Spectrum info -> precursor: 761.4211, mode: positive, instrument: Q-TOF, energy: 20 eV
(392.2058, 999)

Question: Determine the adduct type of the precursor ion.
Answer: [2M+Na]+
Question: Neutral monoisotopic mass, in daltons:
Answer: 369.2165
Question: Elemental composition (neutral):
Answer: C20H27N5O2
